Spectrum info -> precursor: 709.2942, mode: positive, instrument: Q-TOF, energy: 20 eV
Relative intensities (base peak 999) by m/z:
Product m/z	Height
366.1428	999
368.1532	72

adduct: [2M+Na]+
formula: C18H21N3O4
